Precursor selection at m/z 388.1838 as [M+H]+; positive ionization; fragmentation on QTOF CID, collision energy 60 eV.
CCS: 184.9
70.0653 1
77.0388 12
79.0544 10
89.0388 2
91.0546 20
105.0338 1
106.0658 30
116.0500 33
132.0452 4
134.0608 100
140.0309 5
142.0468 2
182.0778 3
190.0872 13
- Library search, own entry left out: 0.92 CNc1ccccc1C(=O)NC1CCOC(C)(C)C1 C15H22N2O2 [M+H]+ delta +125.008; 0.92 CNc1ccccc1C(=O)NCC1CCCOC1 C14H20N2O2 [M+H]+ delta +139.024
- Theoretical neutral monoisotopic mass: 387.1758
- Identify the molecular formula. C21H23F2N3O2
- Which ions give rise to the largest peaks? 190.0872 C11H12NO2+; 116.0500 C8H6N+; 91.0546 C7H7+
- Telltale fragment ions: 77.0388 = phenyl
- Canonical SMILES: CCC(=O)N(C)c1ccccc1C(=O)NC1CCN(c2c(F)cccc2F)C1
